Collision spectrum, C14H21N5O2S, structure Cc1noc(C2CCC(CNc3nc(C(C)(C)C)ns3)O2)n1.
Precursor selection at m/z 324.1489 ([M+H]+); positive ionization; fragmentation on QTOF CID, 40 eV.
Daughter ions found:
DOMINANT (> 30 %): 111.0555 [C5H7N2O+] 113.0173 116.0531 157.0436 158.0751 [C6H12N3S+] 167.0817 [C8H11N2O2+] 196.0909 [C9H14N3S+] 222.1064 [C11H16N3S+] 240.1169 [C11H18N3OS+] 324.1488 [C14H22N5O2S+]
INTERMEDIATE (5–30 %): 83.0495 [C5H7O+] 130.0326
